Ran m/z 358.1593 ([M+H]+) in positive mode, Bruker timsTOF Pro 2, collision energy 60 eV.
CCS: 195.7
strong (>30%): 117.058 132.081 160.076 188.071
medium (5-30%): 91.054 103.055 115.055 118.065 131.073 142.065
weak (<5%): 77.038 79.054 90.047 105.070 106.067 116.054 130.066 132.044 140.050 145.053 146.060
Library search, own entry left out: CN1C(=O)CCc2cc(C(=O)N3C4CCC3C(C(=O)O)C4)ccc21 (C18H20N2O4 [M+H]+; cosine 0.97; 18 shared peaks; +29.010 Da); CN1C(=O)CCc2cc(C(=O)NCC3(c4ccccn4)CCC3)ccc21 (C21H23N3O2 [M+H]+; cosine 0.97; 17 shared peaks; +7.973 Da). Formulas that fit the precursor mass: C12H23N9S2 (+0.7 ppm), C10H25FN7O2PS (+2.3 ppm), C19H23N3O2S (+2.6 ppm), C12H23F3N5O2P (-5.9 ppm); 65 CHNOPSFCl formulas within 10 ppm. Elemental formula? C19H23N3O2S. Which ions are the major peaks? 188.071 C11H10NO2+, 160.076 C10H10NO+, 132.081 C9H10N+, 118.065 C8H8N+, 117.058 C8H7N+. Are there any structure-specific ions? 91.054 = benzyl/tropylium. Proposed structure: C(C)(C)(C)Cc1csc(NC(=O)c2ccc3c(c2)CCC(=O)N3C)n1.
